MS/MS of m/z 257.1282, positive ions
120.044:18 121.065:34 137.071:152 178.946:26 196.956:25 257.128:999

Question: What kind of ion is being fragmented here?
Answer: [M+H]+
Question: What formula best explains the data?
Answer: C15H16N2O2
Question: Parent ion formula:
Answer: C15H17N2O2+
Question: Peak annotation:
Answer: 137.071 C7H9N2O+, 121.065 C8H9O+
Question: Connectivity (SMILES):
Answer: O=C(Cc1cccnc1)NC(CO)c1ccccc1
Question: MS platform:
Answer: Orbitrap ID-X
Question: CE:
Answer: NCE 15%
